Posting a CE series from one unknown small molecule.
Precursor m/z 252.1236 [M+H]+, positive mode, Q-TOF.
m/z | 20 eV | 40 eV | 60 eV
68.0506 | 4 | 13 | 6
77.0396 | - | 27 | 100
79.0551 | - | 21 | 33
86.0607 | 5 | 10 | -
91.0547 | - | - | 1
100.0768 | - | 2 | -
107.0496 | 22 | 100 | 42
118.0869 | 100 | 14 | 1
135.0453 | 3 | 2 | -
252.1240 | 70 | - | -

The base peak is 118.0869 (C5H12NO2+) when the collision energy is low and 77.0396 (C6H5+) when it is high.
Assign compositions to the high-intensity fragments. 118.0869 C5H12NO2+; 107.0496 C7H7O+; 79.0551 C6H7+; 77.0396 C6H5+; 68.0506 C4H6N+
Proposed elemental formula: C13H17NO4
Structure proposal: COC1CN(C(=O)Cc2ccccc2O)CC1O
